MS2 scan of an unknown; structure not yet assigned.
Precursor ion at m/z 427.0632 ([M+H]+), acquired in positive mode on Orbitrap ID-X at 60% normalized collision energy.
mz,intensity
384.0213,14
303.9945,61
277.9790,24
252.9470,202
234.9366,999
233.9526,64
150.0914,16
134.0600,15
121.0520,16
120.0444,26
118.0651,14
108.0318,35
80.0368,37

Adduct [M+H]+ -> M = 427.0632 - 1.0073 = 426.0559 Da
Elemental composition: C16H19IN4O2, +1.5 ppm, RDBE 9.
With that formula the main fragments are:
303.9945 C9H11IN3O+, loss of C7H9NO
234.9366 C5H4IN2O+, loss of C11H16N2O
233.9526 C5H5IN3+, loss of C11H15NO2
108.0318 C5H4N2O+, loss of C11H16IN2O
80.0368 C4H4N2+, loss of C12H16IN2O2
Q: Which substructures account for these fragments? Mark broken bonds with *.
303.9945 *CCN(CC*)C(=O)c1c(I)cnn1C
234.9366 *C(=O)c1c(I)cnn1C
108.0318 *C(=O)c1c(*)cnn1C
80.0368 *c1cnn(C)c1*
The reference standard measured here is (4-iodo-1-methyl-1H-pyrazol-5-yl)[4-(2-methoxyphenyl)piperazin-1-yl]methanone, C16H19IN4O2, Cn1ncc(I)c1C(=O)N1CCN(c2ccccc2OC)CC1.
